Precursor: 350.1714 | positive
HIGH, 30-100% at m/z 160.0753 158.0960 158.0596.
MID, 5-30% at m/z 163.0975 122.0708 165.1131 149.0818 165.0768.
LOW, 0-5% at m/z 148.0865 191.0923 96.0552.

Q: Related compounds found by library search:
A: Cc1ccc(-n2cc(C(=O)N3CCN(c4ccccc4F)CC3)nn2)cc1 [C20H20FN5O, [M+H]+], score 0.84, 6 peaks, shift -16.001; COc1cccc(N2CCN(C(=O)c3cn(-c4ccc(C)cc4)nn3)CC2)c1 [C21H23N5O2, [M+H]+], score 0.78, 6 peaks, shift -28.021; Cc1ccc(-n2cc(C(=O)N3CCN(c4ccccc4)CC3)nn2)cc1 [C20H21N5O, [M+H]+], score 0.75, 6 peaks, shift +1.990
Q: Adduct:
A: [M+H]+
Q: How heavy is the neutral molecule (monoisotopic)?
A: 349.1651
Q: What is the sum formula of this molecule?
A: C18H19N7O
Q: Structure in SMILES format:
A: Cc1ccc(-n2cc(C(=O)N3CCN(c4ncccn4)CC3)nn2)cc1
Q: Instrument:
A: Orbitrap ID-X
Q: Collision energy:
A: NCE 30
